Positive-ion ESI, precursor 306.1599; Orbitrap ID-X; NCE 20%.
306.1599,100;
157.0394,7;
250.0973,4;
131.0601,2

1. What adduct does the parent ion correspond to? [M+H]+
2. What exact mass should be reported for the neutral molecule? 305.1528
3. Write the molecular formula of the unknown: C19H19N3O
4. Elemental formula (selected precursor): C19H20N3O+
5. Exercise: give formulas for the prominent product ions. 250.0973 C15H12N3O+; 157.0394 C9H5N2O+
6. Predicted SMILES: CCCCc1ccc(NC(=O)c2ccc3nccnc3c2)cc1
